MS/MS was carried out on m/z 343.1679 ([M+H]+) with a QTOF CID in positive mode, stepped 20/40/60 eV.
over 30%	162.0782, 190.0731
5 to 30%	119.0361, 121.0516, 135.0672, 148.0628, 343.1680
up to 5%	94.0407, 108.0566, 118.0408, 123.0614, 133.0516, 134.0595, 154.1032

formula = C17H19FN6O
smiles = CN(CCc1ccc(F)cc1)C(=O)CN(C)c1ncnc2nc[nH]c12
